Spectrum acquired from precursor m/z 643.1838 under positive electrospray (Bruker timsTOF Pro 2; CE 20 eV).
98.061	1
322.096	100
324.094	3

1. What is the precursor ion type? [2M+H]+
2. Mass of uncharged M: 321.0880
3. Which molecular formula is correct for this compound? C15H16ClN3O3
4. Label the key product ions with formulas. 322.096 C15H17ClN3O3+
5. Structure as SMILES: COc1c(Cl)cccc1-c1noc(CC2CCCC(=O)N2)n1
